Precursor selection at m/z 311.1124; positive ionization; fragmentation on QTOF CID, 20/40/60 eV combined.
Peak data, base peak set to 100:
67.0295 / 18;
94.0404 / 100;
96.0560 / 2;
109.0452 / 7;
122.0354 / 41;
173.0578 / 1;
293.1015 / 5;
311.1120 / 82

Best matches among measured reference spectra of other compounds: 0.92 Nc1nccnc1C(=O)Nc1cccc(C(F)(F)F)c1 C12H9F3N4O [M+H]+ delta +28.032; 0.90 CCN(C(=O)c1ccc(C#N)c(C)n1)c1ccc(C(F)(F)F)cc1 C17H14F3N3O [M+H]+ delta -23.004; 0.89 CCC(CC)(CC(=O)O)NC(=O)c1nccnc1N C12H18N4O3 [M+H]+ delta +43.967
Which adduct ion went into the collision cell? [M+H]+
Formulas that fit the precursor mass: C10H15N8O2P (-1.4 ppm), C14H13F3N4O (+3.2 ppm), C16H22O2S2 (-3.2 ppm), C8H15F5N4O3 (-4.2 ppm), C13H23FO3S2 (-6.9 ppm); 46 CHNOPSFCl formulas within 10 ppm
What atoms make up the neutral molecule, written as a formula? C14H13F3N4O
Fragment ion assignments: 293.1015 C14H12F3N4+, 122.0354 C5H4N3O+, 94.0404 C4H4N3+
Ring/double-bond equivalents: 9
Structure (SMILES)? Nc1nccnc1C(=O)NC(Cc1ccccc1)C(F)(F)F
